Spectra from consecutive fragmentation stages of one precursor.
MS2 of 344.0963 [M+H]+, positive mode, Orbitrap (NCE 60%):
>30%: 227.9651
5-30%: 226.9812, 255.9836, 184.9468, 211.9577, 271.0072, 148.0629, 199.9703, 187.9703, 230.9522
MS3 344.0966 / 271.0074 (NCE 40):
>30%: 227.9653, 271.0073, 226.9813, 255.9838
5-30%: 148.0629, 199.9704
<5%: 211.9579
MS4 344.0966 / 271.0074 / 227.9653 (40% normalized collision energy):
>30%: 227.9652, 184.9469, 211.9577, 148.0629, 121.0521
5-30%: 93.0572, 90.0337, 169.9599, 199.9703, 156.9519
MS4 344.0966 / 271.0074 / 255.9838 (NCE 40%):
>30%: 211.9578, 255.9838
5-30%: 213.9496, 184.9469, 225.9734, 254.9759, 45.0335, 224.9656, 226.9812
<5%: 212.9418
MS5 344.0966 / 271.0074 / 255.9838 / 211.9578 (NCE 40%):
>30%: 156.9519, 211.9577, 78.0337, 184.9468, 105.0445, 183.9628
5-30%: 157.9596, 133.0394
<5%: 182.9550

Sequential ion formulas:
C14H23BrN3O2+, minus C4H11N gives C10H12BrN2O2+, minus C2H5N gives C8H7BrNO2+
C14H23BrN3O2+, minus C4H11N gives C10H12BrN2O2+, minus CH3 gives C9H9BrN2O2+, minus C2H4O gives C7H5BrN2O+
Composition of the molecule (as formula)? C14H22BrN3O2
In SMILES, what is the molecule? CCN(CC)CCNC(=O)c1cc(Br)c(N)cc1OC
Assigned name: bromopride
